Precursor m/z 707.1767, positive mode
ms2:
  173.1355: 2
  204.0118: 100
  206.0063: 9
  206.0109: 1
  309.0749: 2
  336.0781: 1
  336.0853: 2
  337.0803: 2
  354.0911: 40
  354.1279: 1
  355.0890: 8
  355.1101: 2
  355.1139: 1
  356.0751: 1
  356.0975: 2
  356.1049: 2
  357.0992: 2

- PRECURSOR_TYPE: [2M+H]+
- Neutral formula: C18H15N3O3S
- What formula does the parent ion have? C36H31N6O6S2+
- Top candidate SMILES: NC(=O)Cc1ccc(NC(=O)c2ccc(-c3cccs3)[nH]c2=O)cc1
- Instrument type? Bruker timsTOF Pro 2
- CE: 40 eV
- Collision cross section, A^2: 258.7
